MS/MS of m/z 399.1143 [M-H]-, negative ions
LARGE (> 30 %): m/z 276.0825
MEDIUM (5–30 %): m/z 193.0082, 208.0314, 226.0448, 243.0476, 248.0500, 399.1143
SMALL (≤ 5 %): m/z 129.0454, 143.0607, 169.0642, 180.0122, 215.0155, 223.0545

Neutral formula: C19H20N4O4S. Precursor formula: C19H19N4O4S-. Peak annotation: 276.0825 C13H14N3O2S-, 208.0314 C9H8N2O2S-, 193.0082 C8H5N2O2S-. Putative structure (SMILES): CS(=O)(=O)c1ccc2ncnc(N3CCCC3C(=O)NCc3ccco3)c2c1. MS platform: Bruker timsTOF Pro 2. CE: stepped 20/40/60 eV. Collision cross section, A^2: 197.9.
